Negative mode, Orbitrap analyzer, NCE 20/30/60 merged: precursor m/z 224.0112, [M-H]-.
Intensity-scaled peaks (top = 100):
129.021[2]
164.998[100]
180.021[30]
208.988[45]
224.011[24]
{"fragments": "208.988 C9H4ClNO3-, 180.021 C9H7ClNO-, 164.998 C8H4ClNO-", "formula": "C10H8ClNO3", "smiles": "COc1cc2c(C(=O)O)c[nH]c2cc1Cl", "name": "6-chloro-5-methoxy-1H-indole-3-carboxylic acid"}
